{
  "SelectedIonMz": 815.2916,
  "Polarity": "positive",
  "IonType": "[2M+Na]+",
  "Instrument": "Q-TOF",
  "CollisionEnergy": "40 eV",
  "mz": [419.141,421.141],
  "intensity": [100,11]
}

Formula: C22H24N2O3S
